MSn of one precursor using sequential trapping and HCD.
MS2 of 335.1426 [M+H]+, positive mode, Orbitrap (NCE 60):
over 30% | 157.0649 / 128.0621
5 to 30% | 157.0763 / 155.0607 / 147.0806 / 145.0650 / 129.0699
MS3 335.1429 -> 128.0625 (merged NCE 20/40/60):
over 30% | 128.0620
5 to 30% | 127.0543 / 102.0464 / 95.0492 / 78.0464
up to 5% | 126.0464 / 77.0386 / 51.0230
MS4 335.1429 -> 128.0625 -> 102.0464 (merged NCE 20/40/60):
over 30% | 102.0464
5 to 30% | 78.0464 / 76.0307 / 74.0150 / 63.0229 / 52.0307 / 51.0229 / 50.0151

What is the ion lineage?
C17H23N2O3S+ -(C7H15N2O3S)-> C10H8+ -(C2H2)-> C8H6+
formula: C17H22N2O3S
smiles: c1cc2c(cc1C(=O)N1CCC(S(=O)(=O)NC)CC1)CCC=C2
